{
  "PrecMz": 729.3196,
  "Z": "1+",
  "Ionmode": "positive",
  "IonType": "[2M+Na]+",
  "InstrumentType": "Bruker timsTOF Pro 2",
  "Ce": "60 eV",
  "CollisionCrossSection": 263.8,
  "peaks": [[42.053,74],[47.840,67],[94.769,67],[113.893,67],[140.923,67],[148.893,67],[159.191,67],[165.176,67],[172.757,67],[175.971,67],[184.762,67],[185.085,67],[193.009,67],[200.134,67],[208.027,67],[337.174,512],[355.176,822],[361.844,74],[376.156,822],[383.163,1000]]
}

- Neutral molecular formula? C19H20FN5O
- Which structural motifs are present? amide; benzene ring; pyrazole; aryl fluoride
- Structure, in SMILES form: O=C(Nc1ccnn1Cc1ccc(F)cc1)c1ccn(C2CCCC2)n1
